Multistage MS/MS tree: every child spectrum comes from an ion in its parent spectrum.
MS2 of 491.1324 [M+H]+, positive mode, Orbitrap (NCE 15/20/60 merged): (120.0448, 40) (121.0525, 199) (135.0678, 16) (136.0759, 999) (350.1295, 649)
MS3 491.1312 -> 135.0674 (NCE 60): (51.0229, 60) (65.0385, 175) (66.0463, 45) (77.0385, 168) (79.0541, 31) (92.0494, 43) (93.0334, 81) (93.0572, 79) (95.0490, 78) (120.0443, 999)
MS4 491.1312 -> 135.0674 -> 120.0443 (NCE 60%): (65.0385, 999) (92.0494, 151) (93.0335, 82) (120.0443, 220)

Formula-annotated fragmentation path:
C23H27N2O6S2+ -(C15H18NO5S2)-> C8H9NO+ -(CH3)-> C7H6NO+
Question: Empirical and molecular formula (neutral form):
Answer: C23H26N2O6S2
Question: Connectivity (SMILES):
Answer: COc1ccccc1N(CC(O)CN(c1ccccc1)S(C)(=O)=O)S(=O)(=O)c1ccccc1
